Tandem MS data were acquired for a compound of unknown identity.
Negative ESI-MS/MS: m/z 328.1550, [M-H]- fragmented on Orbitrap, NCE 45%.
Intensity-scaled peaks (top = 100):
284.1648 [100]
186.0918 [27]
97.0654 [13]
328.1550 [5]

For [M-H]- the neutral molecule weighs 328.1550 + 1.0073 = 329.1623.
How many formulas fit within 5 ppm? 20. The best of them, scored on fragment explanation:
C9H21F2N7O4 -0.1 ppm, 100%
C11H27N3O6S +0.7 ppm, 100%
C19H23NO4 -1.3 ppm, 100%
C13H24N5O3P +1.8 ppm, 100%
C12H23N7O2S -3.4 ppm, 100%
Equal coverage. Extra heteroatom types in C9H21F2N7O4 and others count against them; C19H23NO4 stands (-1.3 ppm, RDBE 9).
Fragment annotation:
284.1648 C18H22NO2-, loss of carbon dioxide (CO2)
186.0918 C12H12NO-, loss of C7H10O3
97.0654 C6H9O-, loss of C13H13NO3
Substructure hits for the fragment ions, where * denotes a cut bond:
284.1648 *CC(C)(C)CC(=O)Nc1ccc2oc3c(c2c1)CCCC3
186.0918 *Nc1ccc2oc3c(c2c1)CCCC3
In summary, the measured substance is CC(C)(CC(=O)O)CC(=O)Nc1ccc2oc3c(c2c1)CCCC3, of composition C19H23NO4.
